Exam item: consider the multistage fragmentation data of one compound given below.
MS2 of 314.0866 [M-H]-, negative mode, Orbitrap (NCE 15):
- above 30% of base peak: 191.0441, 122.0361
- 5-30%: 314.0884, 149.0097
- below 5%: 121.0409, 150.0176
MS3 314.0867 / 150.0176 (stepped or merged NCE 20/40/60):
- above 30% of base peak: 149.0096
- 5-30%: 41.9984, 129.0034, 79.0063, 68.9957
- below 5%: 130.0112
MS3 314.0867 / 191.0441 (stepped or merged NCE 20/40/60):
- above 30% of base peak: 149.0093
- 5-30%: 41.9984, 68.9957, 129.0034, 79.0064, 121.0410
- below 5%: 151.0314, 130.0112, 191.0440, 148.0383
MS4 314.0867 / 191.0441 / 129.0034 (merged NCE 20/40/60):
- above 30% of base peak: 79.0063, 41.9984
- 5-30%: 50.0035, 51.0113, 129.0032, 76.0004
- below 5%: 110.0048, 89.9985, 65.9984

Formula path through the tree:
C12H11F3N5O2-, minus C5H5N3O gives C7H6F3N2O-, minus C2H5FN gives C5HF2NO-
{"formula": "C12H12F3N5O2", "smiles": "Cc1cc(NC(=O)C(C)n2nc(C(F)(F)F)ccc2=O)n[nH]1"}
